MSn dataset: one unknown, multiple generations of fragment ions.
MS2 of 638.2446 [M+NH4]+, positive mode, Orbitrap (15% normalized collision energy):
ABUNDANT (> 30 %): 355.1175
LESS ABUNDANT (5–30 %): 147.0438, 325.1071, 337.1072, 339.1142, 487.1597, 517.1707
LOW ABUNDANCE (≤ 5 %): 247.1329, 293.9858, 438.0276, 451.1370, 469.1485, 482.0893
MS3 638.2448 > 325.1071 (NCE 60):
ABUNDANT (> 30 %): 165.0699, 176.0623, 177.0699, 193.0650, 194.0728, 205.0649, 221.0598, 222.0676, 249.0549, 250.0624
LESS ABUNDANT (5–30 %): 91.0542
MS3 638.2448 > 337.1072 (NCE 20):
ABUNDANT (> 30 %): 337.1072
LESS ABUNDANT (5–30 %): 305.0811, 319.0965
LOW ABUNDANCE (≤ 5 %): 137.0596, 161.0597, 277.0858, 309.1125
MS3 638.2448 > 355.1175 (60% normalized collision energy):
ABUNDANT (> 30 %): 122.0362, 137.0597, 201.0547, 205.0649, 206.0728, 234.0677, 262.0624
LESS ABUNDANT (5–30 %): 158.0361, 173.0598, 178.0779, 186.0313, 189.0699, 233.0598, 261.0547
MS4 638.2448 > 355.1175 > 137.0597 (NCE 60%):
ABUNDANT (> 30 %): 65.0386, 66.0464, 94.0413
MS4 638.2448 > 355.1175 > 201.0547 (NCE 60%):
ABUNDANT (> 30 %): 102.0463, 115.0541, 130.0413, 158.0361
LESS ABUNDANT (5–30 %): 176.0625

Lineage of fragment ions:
C30H40NO14+ -(C11H23NO9)-> C19H17O5+
C30H40NO14+ -(C10H23NO9)-> C20H17O5+
C30H40NO14+ -(C10H21NO8)-> C20H19O6+ -(C12H10O4)-> C8H9O2+
C30H40NO14+ -(C10H21NO8)-> C20H19O6+ -(C8H10O3)-> C12H9O3+
Assigned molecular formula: C30H36O14. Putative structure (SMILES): COc1cc(C2Oc3c(OC)cc(C=CC(=O)OCC4OC(OC(C)(C)C(=O)O)C(O)C(O)C4O)cc3C2CO)ccc1O.
